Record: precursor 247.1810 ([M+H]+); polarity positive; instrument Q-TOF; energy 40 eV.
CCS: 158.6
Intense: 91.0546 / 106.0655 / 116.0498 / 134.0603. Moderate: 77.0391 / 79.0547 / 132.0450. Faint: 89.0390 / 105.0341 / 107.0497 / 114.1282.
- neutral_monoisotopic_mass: 246.1732
- Ion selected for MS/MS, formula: C15H23N2O+
- Major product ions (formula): 134.0603 C8H8NO+, 132.0450 C8H6NO+, 116.0498 C8H6N+, 106.0655 C7H8N+, 105.0341 C7H5O+, 91.0546 C7H7+, 79.0547 C6H7+, 77.0391 C6H5+
- Note: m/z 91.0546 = C7H7+
- For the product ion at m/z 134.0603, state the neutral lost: C7H15N
- Diagnostic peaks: 105.0341 = benzoyl, 77.0391 = phenyl
- Composition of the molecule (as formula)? C15H22N2O
- Degree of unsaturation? 6
- Groups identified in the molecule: amide, aniline nitrogen, benzene ring, piperidine
- Propose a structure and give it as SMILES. CNc1ccccc1C(=O)N1CCC(C)CC1C
